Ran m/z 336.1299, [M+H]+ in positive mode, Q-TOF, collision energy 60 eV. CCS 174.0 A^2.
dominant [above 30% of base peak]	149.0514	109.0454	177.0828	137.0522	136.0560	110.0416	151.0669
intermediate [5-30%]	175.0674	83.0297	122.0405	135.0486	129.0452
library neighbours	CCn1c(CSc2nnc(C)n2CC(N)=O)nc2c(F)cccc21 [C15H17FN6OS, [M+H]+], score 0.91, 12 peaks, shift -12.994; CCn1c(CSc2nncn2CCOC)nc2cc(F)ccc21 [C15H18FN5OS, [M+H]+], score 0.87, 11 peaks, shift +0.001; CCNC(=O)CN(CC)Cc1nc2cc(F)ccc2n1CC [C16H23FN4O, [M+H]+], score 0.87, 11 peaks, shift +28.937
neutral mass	335.1216
formula	C15H18FN5OS
fragments	177.0828 C10H10FN2+, 149.0514 C8H6FN2+, 109.0454 C7H6F+
diagnostic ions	109.0454 = fluorobenzyl
groups	methoxy, thioether, benzene ring, imidazole, aryl fluoride
smiles	c1cc(F)c2nc(CSc3nncn3CCOC)n(CC)c2c1
